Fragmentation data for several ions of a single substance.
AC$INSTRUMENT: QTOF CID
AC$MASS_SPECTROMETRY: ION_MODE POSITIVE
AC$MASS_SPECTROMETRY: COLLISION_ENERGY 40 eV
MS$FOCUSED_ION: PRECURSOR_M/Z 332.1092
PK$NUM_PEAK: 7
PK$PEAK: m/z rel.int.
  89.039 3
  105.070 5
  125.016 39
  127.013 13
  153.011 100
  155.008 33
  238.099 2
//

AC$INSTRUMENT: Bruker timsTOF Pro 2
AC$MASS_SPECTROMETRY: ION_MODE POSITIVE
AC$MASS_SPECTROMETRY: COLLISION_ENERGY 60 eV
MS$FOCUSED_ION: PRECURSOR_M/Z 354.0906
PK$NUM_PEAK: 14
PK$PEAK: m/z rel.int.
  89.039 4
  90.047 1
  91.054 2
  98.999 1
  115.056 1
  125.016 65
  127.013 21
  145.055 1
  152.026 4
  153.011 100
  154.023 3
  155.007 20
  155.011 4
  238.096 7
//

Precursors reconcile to 331.1019 from 332.1092 as [M+H]+, 331.1014 from 354.0906 as [M+Na]+.
{"formula": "C15H22ClNO3S", "fragments": "from the [M+Na]+ precursor, 153.011 C8H6ClO+; 152.026 C8H7ClN+; 125.016 C7H6Cl+; 89.039 C7H5+", "smiles": "CCN(C(=O)c1ccc(Cl)cc1C)C(C)CS(=O)(=O)CC"}
